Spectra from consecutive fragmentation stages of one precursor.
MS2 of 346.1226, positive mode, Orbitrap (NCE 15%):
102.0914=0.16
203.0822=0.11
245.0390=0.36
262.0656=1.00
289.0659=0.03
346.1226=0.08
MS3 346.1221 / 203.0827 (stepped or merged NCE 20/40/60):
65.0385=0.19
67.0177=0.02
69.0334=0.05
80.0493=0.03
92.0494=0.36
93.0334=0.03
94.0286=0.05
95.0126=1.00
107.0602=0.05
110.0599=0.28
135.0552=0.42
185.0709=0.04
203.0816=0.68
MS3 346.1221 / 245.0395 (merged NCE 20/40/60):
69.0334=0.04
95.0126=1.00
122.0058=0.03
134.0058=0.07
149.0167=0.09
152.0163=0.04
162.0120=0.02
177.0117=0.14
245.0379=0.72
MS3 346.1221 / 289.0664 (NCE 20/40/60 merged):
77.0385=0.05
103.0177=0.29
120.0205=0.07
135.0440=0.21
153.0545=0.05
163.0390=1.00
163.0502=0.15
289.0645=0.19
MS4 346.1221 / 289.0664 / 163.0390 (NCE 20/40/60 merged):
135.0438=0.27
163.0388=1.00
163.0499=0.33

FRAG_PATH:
C17H20N3O3S+, minus C6H9NOS gives C11H11N2O2+
C17H20N3O3S+, minus C5H11NO gives C12H9N2O2S+
{"adduct": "[M+H]+", "formula": "C17H19N3O3S", "smiles": "CCCCC(=O)NC(=S)Nc1cccc(NC(=O)c2ccco2)c1"}
